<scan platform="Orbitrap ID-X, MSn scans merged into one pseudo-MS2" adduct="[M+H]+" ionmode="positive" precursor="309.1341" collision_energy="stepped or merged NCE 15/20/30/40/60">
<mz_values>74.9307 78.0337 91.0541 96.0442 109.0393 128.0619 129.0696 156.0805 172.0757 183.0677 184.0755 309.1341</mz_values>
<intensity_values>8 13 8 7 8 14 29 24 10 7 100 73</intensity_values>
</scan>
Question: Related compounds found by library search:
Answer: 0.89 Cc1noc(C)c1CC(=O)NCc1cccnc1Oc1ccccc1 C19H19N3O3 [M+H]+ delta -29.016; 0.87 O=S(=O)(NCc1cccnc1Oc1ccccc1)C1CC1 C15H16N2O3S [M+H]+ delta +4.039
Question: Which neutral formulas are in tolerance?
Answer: C14H20ClF3N2 (+0.4 ppm), C17H16N4O2 (-1.6 ppm), C9H18ClFN8O (-2.6 ppm), C16H20O6 (+2.7 ppm), C11H22Cl2N6 (-4.8 ppm); 20 CHNOPSFCl formulas within 5 ppm
Question: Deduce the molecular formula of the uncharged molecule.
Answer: C17H16N4O2
Question: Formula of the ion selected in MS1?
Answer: C17H17N4O2+
Question: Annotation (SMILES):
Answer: n1cccc(CNC(=O)c2ccnn2C)c1Oc1ccccc1
Question: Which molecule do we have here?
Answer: 1-METHYL-N-[(2-PHENOXYPYRIDIN-3-YL)METHYL]-1H-PYRAZOLE-5-CARBOXAMIDE
